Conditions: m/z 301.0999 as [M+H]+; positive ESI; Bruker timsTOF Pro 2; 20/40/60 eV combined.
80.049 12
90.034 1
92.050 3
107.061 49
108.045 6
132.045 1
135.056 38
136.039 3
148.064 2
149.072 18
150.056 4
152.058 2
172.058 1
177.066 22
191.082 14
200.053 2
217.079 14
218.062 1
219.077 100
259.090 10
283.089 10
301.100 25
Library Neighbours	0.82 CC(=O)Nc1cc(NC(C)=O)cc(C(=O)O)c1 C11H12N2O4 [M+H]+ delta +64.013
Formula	C13H14F2N2O4
Fragments	283.089 C13H13F2N2O3+, 259.090 C11H13F2N2O3+, 217.079 C9H11F2N2O2+
Neutral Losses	H2O (water) to 283.089, C2H2O (ketene) to 259.090
Smiles	CC(=O)Nc1cc(NC(C)=O)cc(C(=O)OCC(F)F)c1
